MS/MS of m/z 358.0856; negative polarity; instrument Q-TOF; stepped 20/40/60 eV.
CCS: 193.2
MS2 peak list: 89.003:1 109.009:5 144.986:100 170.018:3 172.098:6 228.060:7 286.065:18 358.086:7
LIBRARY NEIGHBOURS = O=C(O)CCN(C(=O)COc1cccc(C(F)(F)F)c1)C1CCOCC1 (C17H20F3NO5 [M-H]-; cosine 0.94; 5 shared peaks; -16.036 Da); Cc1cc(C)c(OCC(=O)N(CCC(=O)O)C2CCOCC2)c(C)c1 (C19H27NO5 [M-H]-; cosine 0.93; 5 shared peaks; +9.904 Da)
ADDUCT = [M-H]-
FORMULA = C16H19ClFNO5
FRAGMENTS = 286.065 C13H14ClFNO3-; 228.060 C11H12ClFNO-; 172.098 C8H14NO3-; 144.986 C6H3ClFO-
SMILES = O=C(O)CCN(C(=O)COc1ccc(F)c(Cl)c1)C1CCOCC1
